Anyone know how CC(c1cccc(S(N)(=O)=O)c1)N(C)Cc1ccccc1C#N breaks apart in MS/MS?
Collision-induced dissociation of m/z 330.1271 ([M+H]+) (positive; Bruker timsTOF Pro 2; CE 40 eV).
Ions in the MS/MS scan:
# big peaks (>30%)
103.0545 [C8H7+], 104.0620 [C8H8+], 116.0497 [C8H6N+], 147.0919 [C9H11N2+], 184.0430 [C8H10NO2S+]
# mid-size peaks (5-30%)
105.0701 [C8H9+], 120.0810 [C8H10N+], 167.0164 [C8H7O2S+]
Ion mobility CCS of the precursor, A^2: 176.1
